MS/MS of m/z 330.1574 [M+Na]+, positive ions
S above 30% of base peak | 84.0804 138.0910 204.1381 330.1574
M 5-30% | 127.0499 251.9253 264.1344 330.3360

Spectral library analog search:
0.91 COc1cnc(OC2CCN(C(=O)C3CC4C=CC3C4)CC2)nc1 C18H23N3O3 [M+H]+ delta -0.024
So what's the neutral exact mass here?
307.1685
Formula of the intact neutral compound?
C19H21N3O
What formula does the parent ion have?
C19H21N3NaO+
Which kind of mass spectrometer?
Orbitrap ID-X
CE:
NCE 20%
